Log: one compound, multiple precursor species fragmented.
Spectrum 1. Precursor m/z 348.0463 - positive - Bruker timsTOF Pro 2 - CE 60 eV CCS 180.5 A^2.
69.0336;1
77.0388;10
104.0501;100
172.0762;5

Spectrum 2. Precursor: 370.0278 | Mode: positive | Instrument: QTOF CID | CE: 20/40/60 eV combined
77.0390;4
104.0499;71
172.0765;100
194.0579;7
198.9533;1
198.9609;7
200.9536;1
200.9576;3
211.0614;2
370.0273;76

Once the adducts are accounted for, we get 347.0390 from 348.0463 as [M+H]+, 347.0386 from 370.0278 as [M+Na]+.
What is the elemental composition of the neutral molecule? C17H14ClNO3S. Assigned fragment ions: from the [M+H]+ precursor, 172.0762 C11H10NO+, 77.0388 C6H5+. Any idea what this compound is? 4-[(3-chlorobenzenesulfonyl)methyl]-5-methyl-2-phenyl-1,3-oxazole. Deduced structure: Cc1oc(-c2ccccc2)nc1CS(=O)(=O)c1cccc(Cl)c1.
